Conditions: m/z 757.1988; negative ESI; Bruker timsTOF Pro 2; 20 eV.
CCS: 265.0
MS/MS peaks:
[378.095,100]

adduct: [2M-H]-
formula: C17H21N3O3S2
precursor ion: C34H41N6O6S4-
